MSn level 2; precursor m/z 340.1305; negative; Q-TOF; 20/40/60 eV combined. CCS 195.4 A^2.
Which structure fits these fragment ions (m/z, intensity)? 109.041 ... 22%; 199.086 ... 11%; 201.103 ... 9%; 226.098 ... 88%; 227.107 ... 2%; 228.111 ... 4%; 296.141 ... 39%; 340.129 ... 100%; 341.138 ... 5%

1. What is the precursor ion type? [M-H]-
2. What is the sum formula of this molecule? C18H19N3O4
3. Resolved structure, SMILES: O=C(O)C1CCCCN1C(=O)c1cccc(-c2noc(C3CC3)n2)c1
